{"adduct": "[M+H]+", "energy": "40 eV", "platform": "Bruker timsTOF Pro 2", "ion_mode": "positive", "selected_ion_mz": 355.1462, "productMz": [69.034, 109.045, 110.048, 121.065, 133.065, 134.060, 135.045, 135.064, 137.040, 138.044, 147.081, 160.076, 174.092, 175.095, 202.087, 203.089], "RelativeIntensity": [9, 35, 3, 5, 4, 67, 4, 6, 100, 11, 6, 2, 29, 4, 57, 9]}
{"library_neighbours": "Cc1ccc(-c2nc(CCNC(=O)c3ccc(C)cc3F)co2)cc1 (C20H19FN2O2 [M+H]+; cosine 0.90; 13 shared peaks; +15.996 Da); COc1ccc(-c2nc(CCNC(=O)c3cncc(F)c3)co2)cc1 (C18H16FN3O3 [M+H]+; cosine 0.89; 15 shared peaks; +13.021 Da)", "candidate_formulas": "C20H19FN2O3 (+2.7 ppm), C8H19F5N8S (+4.4 ppm), C23H18N2O2 (+5.9 ppm), C14H28Cl2N4S (-6.4 ppm); 76 CHNOPSFCl formulas within 10 ppm", "formula": "C20H19FN2O3", "fragments": "174.092 C11H12NO+, 147.081 C10H11O+, 137.040 C8H6FO+, 134.060 C8H8NO+, 109.045 C7H6F+", "smiles": "COc1ccc(-c2nc(CCNC(=O)c3cccc(F)c3C)co2)cc1"}
